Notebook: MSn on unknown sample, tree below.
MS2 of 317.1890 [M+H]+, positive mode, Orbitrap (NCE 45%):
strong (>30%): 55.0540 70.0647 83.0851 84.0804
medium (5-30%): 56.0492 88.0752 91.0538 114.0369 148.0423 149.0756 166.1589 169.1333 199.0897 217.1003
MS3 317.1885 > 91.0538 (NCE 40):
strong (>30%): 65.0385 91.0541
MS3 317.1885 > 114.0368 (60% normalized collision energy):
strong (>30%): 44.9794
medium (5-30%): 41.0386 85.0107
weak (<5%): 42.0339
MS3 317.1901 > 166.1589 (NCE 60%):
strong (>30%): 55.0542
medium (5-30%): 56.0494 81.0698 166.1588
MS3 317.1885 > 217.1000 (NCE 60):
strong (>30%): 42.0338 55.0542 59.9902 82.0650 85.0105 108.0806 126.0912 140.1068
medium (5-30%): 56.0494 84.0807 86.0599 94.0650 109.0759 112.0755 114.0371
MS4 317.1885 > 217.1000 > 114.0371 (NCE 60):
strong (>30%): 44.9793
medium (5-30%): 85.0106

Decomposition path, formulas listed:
C15H29N2O3S+ -(C8H22N2O3S)-> C7H7+
C15H29N2O3S+ -(C10H21NO3)-> C5H8NS+
C15H29N2O3S+ -(C6H12O)-> C9H17N2O2S+ -(C4H9NO2)-> C5H8NS+
formula	C15H28N2O3S
smiles	O=S(=O)(C1CCCCC1)N1CCC(N2CCOCC2)CC1
